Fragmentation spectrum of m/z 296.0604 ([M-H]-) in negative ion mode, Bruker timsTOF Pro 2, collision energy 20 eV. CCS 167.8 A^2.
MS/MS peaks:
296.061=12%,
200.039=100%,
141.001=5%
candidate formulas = C12H13FN3O3P (-0.6 ppm), C10H16FNO6S (-1.9 ppm), C13H15NO5S (+2.0 ppm), C8H10F3N5O4 (-2.7 ppm), C7H15ClF3N3O4 (-8.9 ppm); 44 CHNOPSFCl formulas within 10 ppm
formula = C13H15NO5S
rdbe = 7
smiles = CC#CCN(C)S(=O)(=O)c1ccc(C(=O)O)cc1OC
